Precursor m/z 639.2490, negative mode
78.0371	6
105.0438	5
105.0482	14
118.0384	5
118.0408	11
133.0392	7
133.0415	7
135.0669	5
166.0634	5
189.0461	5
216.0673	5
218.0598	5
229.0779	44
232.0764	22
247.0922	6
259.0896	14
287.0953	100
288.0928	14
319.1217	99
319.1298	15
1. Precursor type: [2M-H]-
2. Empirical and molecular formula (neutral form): C15H17FN4O3
3. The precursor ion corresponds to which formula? C30H33F2N8O6-
4. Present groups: amide; alcohol; methoxy; benzene ring; pyrrolidine; aryl fluoride
5. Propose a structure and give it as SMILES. COC1CN(C(=O)c2ccc(CO)c(F)c2)CC1c1c[nH]nn1
6. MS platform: Bruker timsTOF Pro 2
7. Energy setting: 60 eV
8. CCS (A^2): 233.5
